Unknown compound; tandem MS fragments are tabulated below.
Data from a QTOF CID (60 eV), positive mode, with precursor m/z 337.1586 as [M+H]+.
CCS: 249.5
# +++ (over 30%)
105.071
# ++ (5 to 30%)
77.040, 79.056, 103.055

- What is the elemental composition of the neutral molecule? C17H24N2O3S
- Translate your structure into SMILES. c1c(C)cccc1CS(=O)(=O)NC1CCN(C(=O)C2CC2)CC1
